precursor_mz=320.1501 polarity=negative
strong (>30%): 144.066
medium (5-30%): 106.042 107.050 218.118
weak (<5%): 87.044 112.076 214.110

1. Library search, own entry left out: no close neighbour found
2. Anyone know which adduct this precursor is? [M-H]-
3. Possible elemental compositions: C17H23NO5 (-0.8 ppm), C10H21ClFN9 (-5.8 ppm), C13H19N7O3 (+7.6 ppm); 26 CHNOPSFCl formulas within 10 ppm
4. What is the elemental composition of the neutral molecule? C17H23NO5
5. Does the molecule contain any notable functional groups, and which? carboxylic acid, amide, phenol, benzene ring, morpholine
6. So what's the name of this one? 4-[3-(4-hydroxyphenyl)-2,2-dimethylpropanoyl]-2-methylmorpholine-2-carboxylic acid
7. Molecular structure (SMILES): CC(C)(Cc1ccc(O)cc1)C(=O)N1CCOC(C)(C(=O)O)C1
8. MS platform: Bruker timsTOF Pro 2
9. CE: 40 eV
10. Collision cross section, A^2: 179.5
